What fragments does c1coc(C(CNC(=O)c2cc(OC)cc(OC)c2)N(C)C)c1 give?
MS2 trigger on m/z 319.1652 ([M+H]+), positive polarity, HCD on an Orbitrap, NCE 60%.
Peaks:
Big peaks (> 30 %): 165.0545 155.0701 122.0361 | Mid-size peaks (5–30 %): 137.0596 125.0596 109.0647 135.0552 95.0490 | Small peaks (≤ 5 %): 77.0384 79.0541 107.0490 94.0412
